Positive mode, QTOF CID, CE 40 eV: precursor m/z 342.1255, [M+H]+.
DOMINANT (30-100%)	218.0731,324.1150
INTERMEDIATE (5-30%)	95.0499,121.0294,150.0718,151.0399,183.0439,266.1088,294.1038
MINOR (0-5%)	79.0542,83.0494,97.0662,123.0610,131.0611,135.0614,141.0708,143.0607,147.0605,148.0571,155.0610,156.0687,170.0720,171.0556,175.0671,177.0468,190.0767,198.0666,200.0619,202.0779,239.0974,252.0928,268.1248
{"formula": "C18H16FN3O3", "neutral_losses": "H2O (water) to 324.1150", "groups": "amide, benzene ring, furan, pyrazole, aryl fluoride", "smiles": "Cc1ccc(F)c(-c2cc(NC(=O)c3occ4c3CCOC4)[nH]n2)c1", "name": "N-[3-(2-fluoro-5-methylphenyl)-1H-pyrazol-5-yl]-4H,6H,7H-furo[3,4-c]pyran-1-carboxamide"}
